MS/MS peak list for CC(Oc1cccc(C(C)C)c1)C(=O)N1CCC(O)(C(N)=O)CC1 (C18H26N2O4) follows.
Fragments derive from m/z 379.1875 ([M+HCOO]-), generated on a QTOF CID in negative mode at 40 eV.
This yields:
mz_values = [123.0557, 134.0974, 135.0813, 143.0818, 189.0894, 206.1183, 333.1787]
intensity_values = [2, 94, 59, 4, 4, 100, 3]
Collision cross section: 204.7
